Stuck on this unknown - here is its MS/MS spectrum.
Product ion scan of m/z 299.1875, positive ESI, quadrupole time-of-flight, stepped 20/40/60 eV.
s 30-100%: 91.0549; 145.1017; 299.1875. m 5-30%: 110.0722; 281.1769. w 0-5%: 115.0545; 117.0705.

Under [M+H]+, neutral M equals 299.1875 - 1.0073 = 298.1802 Da.
10 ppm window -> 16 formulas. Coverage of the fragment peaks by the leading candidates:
C14H23FN4O2 -0.9 ppm, 99%
C15H27N2O2P -2.7 ppm, 85%
C17H22N4O +2.9 ppm, 100%
C10H19FN10 +8.1 ppm, 93%
C14H26N4OS -8.4 ppm, 92%
Parsimony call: C17H22N4O (+2.9 ppm, RDBE 9) beats C14H23FN4O2, which covers the fragments equally but needs more heteroatom kinds.
Peak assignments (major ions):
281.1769 C17H21N4+, loss of water (H2O)
145.1017 C11H13+, loss of C6H10N4O
110.0722 C5H8N3+, loss of C12H15NO
91.0549 C7H7+, loss of C10H16N4O; benzyl/tropylium
Everything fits Cn1ncnc1CCNC(=O)C1(Cc2ccccc2)CCC1, a C17H22N4O molecule.
